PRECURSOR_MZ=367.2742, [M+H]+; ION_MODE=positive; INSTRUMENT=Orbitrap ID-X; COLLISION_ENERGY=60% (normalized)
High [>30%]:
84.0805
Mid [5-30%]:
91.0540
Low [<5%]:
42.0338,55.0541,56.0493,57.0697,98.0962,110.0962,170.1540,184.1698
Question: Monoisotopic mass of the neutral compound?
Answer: 366.2671
Question: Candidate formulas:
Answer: C24H34N2O (-0.5 ppm), C16H36ClFN6 (-1.3 ppm), C19H34F4N2 (+3.0 ppm); 7 CHNOPSFCl formulas within 5 ppm
Question: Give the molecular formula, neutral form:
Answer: C24H34N2O
Question: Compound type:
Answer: Benzene and substituted derivatives / Phenylmethylamines
Question: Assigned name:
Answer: bepridil
Question: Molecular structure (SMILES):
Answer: CC(C)COCC(CN(Cc1ccccc1)c1ccccc1)N1CCCC1
